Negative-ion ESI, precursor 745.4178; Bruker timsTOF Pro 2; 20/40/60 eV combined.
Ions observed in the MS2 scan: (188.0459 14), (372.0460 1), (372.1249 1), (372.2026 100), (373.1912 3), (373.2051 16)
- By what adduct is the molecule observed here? [2M-H]-
- Assigned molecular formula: C19H27N5O3
- Which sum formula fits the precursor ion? C38H53N10O6-
- Fragment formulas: 372.2026 C19H26N5O3-, 188.0459 C9H6N3O2-
- SMILES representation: Cc1[nH]c2ccnn2c(=O)c1CC(=O)N1CCN(C2CCOCC2)CC1C
